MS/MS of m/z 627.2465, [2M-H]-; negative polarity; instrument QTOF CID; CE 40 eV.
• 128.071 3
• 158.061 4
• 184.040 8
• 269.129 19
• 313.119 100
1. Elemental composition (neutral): C17H18N2O4
2. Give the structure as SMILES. c1cn(CC(=O)N2CCCC(C(=O)O)C2)c2ccccc2c1=O
